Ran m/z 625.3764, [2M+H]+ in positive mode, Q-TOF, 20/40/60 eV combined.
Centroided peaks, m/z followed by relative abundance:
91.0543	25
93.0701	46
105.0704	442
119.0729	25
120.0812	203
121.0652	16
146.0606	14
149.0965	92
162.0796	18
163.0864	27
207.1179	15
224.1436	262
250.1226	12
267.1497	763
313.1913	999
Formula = C19H24N2O2
Smiles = CCOCc1ccc(CNC(=O)NCc2ccc(C)cc2)cc1
